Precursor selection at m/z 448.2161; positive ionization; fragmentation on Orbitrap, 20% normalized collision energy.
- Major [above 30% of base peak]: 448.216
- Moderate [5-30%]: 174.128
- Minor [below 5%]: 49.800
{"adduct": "[M+H]+", "neutral_mass": "447.2093", "formula": "C25H29N5OS", "fragments": "174.128 C12H16N+", "name": "N-(1-BENZYLPIPERIDIN-4-YL)-2-[6-(PYRROLIDIN-1-YL)PYRIDIN-3-YL]-1,3-THIAZOLE-4-CARBOXAMIDE", "smiles": "O=C(NC1CCN(Cc2ccccc2)CC1)c1csc(-c2ccc(N3CCCC3)nc2)n1"}
